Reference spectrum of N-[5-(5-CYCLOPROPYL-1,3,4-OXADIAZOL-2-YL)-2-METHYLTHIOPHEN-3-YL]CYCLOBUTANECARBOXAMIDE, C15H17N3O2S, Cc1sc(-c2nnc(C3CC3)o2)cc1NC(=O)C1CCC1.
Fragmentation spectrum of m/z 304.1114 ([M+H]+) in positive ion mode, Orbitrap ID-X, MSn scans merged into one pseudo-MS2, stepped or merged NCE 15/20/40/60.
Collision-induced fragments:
**tall (above 30% of base peak)** 55.0541 [C4H7+] 69.0333 [C4H5O+] 154.0432 [C6H8N3S+] 222.0696 [C10H12N3OS+]
**medium (5-30%)** 41.0385 [C3H5+] 58.9949 110.0059 [C5H4NS+] 112.0214 [C5H6NS+] 121.0634 127.0324 161.0947 177.0481 [C9H9N2S+] 180.0227 [C7H6N3OS+] 236.0853 [C11H14N3OS+] 304.1116 [C15H18N3O2S+]
**short (below 5%)** 68.0494 [C4H6N+] 152.0277 [C6H6N3S+] 153.0117 179.0512 [C8H9N3S+] 205.0431 [C10H9N2OS+]
